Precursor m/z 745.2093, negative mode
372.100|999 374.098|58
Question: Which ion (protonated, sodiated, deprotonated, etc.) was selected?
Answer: [2M-H]-
Question: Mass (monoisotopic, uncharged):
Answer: 373.1081
Question: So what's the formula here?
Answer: C20H20ClNO4
Question: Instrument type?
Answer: Bruker timsTOF Pro 2
Question: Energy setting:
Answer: 40 eV
Question: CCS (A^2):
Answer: 269.0
